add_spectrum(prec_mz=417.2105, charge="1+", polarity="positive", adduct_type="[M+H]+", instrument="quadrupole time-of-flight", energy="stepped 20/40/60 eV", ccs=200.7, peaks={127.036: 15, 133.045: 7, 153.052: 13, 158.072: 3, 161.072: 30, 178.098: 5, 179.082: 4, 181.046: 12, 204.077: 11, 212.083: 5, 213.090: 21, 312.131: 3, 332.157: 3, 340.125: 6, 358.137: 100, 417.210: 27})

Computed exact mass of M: 416.2024. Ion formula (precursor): C22H27F2N4O2+. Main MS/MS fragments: 358.137 C19H18F2N3O2+; 153.052 C9H7F2+; 127.036 C7H5F2+. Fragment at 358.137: C19H18F2N3O2+. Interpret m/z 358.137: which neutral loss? C3H9N. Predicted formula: C22H26F2N4O2. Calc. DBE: 11. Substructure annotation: amide, benzene ring, pyrazole, aryl fluoride. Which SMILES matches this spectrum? CC(C)NC(=O)c1cnn2c1CC(CNC(=O)C1CC1c1c(F)cccc1F)CC2.
